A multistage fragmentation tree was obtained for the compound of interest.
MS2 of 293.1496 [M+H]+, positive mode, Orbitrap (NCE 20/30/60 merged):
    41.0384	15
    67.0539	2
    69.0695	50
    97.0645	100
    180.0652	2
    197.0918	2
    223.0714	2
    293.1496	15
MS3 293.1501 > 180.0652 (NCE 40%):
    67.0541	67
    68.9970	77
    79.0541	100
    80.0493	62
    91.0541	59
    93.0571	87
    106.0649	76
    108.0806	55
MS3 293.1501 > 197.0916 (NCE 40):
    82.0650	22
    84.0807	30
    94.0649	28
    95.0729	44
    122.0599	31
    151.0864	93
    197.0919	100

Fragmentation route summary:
C15H21N2O4+ -(C6H11NO)-> C9H10NO3+
C15H21N2O4+ -(C6H8O)-> C9H13N2O3+
1. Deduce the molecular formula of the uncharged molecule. C15H20N2O4
2. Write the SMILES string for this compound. CCC1(C(=O)N2CCC(c3cc(C(=O)O)on3)CC2)CC1
